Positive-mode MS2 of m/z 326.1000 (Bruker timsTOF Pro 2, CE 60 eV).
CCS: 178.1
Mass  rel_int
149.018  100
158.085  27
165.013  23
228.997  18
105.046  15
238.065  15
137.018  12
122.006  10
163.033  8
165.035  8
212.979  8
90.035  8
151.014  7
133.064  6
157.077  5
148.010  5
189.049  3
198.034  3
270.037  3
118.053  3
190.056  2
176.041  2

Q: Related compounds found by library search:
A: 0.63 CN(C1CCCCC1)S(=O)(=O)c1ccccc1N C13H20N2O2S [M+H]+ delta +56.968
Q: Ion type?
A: [M+H]+
Q: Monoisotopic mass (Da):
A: 325.0919
Q: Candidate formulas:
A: C14H19N3O2S2 (+2.6 ppm), C13H16ClN5O3 (-4.4 ppm), C14H14ClF2N5 (+6.6 ppm), C14H16FN3O3S (+9.5 ppm); 62 CHNOPSFCl formulas within 10 ppm
Q: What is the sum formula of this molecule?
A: C14H19N3O2S2
Q: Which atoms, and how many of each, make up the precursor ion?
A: C14H20N3O2S2+
Q: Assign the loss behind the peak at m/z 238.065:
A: C4H8S
Q: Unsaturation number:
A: 7
Q: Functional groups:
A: sulfonamide; thioether; benzene ring; imidazole
Q: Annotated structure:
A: C=C(C)CSc1nc2cc(S(N)(=O)=O)ccc2n1CCC
